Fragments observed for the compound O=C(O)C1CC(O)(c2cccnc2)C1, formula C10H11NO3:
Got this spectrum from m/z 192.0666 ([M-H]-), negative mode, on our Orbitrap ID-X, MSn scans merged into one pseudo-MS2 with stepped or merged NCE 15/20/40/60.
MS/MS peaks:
tall (> 30 %):
69.034 [C4H5O-]; 78.035 [C5H4N-]; 148.076 [C9H10NO-]
medium (5–30 %):
118.066 [C8H8N-]; 120.045 [C7H6NO-]; 131.037 [C8H5NO-]; 146.061 [C9H8NO-]; 192.066 [C10H10NO3-]
